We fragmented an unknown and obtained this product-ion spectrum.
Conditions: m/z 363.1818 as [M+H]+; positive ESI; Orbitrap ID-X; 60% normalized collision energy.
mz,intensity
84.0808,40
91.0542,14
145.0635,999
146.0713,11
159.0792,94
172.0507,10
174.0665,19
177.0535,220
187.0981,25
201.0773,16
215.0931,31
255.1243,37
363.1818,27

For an [M+H]+ ion, the uncharged species has mass 363.1818 - 1.0073 = 362.1745 Da.
Note: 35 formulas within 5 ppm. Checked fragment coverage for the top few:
C13H24ClFN8O -0.1 ppm, 98%
C14H27F4N2O2P -0.3 ppm, 98%
C12H24FN8O2P +0.4 ppm, 100%
C21H22N4O2 +0.7 ppm, 100%
C18H23FN4O3 -2.5 ppm, 100%
Parsimony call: C21H22N4O2 (+0.7 ppm, RDBE 13) beats C18H23FN4O3, which covers the fragments equally but needs more heteroatom kinds.
Main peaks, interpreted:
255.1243 C14H15N4O+, loss of C7H8O
215.0931 C11H11N4O+, loss of C10H12O
145.0635 C8H7N3+, loss of C13H16NO2
84.0808 C5H10N+, loss of C16H13N3O2; tetrahydropyridinium (piperidine type)
Pieces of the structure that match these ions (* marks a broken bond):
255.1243 *C1CCN(C(=O)c2ccc(-n3cnnc3)cc2)CC1
145.0635 *c1ccc(-n2cnnc2)cc1
84.0808 *C1CCN(*)CC1
Confirmed: OC(c1ccccc1)C1CCN(C(=O)c2ccc(-n3cnnc3)cc2)CC1 (C21H22N4O2).
